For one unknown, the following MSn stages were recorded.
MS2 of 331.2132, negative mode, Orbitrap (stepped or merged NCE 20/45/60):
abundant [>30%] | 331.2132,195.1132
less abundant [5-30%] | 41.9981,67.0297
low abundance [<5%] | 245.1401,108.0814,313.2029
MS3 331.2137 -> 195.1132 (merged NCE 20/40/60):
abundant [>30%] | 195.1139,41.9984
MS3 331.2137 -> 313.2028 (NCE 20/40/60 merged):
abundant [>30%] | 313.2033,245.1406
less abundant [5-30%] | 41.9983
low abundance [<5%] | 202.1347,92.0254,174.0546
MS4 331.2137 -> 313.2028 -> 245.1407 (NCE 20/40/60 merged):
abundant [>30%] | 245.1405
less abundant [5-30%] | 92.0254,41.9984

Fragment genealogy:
C18H27N4O2- -(C8H12N2)-> C10H15N2O2-
C18H27N4O2- -(H2O)-> C18H25N4O- -(C5H8)-> C13H17N4O-
Selected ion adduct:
[M-H]-
Anyone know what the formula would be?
C18H28N4O2
Structure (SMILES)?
N(C(=O)c1ccnn1C1CCCC1)C1(C(N)=O)CCC(C)(C)CC1
